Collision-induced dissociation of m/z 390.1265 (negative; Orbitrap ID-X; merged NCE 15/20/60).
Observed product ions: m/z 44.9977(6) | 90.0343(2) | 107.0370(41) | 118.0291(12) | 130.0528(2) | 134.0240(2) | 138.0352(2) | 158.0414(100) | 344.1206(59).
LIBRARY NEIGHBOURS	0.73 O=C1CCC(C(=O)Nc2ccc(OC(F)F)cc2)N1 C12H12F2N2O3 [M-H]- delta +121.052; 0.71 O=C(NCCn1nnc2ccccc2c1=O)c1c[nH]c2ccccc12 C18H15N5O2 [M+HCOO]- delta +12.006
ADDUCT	[M+HCOO]-
FORMULA	C18H17F2N3O2
FRAGMENTS	344.1206 C18H16F2N3O2-; 118.0291 C7H4NO-; 107.0370 C6H5NO-
NEUTRAL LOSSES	CH2O2 (formic acid from the adduct) to 344.1206
SMILES	CCn1cc(NC(=O)Nc2ccc(OC(F)F)cc2)c2ccccc21
